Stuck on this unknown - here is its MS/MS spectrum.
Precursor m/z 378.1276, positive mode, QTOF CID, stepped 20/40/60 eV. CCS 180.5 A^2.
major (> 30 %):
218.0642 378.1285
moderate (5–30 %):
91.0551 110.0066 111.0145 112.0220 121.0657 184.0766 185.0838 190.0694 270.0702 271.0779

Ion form [M+H]+; neutral M computed as 378.1276 - 1.0073 = 377.1203.
Neutral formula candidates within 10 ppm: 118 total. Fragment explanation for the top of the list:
C21H19N3O2S +1.4 ppm, 100%
C18H20FN3O3S -1.6 ppm, 100%
C11H17F2N9O2S +2.5 ppm, 100%
Tie-break: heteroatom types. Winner C21H19N3O2S (+1.4 ppm, RDBE 14); runner-up C18H20FN3O3S needs more element kinds.
Working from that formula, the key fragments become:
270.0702 C14H12N3OS+, loss of C7H8O
218.0642 C12H12NOS+, loss of C9H8N2O
190.0694 C11H12NS+, loss of C10H8N2O2
121.0657 C8H9O+, loss of C13H11N3OS
112.0220 C5H6NS+, loss of C16H14N2O2
111.0145 C5H5NS+, loss of C16H15N2O2
110.0066 C5H4NS+, loss of C16H16N2O2
91.0551 C7H7+, loss of C14H13N3O2S
Structural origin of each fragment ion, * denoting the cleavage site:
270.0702 *Cc1nc(Cn2cnc3c(C)cccc3c2=O)cs1
218.0642 *Cc1csc(COc2ccc(C)cc2)n1
121.0657 *COc1ccc(C)cc1
112.0220 *Cc1csc(C*)n1
What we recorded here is 8-methyl-3-({2-[(4-methylphenoxy)methyl]-1,3-thiazol-4-yl}methyl)-3,4-dihydroquinazolin-4-one, with formula C21H19N3O2S and SMILES Cc1ccc(OCc2nc(Cn3cnc4c(C)cccc4c3=O)cs2)cc1.
